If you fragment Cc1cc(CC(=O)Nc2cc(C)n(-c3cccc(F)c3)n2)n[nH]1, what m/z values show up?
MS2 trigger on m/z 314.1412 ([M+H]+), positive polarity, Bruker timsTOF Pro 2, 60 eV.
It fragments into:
# +++ over 30%
95.0611
# ++ 5 to 30%
95.0298 [C6H4F+] 135.0486 136.0560 148.0564 151.0678 192.0936 [C10H11FN3+]
Ion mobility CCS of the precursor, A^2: 176.6
